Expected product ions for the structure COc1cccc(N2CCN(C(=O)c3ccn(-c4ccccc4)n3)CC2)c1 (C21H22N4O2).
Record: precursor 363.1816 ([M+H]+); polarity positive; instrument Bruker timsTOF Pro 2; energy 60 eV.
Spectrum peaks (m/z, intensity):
strong (>30%): 116.0500 142.0530 171.0558
medium (5-30%): 89.0392
weak (<5%): 77.0393 170.0717
